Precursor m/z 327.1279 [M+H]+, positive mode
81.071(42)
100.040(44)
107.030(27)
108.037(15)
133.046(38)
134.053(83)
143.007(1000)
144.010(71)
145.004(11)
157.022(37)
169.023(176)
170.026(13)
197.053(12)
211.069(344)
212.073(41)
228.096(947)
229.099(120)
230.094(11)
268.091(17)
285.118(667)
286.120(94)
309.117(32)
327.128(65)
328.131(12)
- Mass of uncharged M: 326.1197
- Deduce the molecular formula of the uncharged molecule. C16H20ClFN2O2
- Formula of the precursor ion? C16H21ClFN2O2+
- Peak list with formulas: 285.118 C14H19ClFN2O+, 228.096 C12H16ClFN+, 143.007 C7H5ClF+
- Which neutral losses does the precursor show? C2H2O (ketene) to 285.118
- Predicted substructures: amide, benzene ring, aryl fluoride, aryl chloride
- SMILES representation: CC(=O)NCC(=O)NCC1(c2cccc(Cl)c2F)CCCC1
- Instrument: Bruker timsTOF Pro 2
- Collision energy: stepped 20/40/60 eV
- CCS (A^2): 168.1
